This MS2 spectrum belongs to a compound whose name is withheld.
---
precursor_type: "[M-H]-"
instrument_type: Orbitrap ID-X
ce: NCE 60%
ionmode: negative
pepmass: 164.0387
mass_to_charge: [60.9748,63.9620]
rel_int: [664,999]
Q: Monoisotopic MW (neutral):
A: 165.0460
Q: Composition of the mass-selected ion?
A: C5H10NO3S-
Q: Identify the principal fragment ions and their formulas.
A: 60.9748 CHOS-
Q: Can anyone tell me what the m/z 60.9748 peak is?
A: CHOS-
Q: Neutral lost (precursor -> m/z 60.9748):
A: C4H9NO2
Q: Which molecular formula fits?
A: C5H11NO3S
Q: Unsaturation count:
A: 1
Q: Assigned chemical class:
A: Amino acids, peptides, and analogues
Q: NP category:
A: Amino acids and Peptides; Small peptides; Aminoacids
Q: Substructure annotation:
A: carboxylic acid, primary amine
Q: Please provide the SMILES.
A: C[S+]([O-])CCC(N)C(=O)O
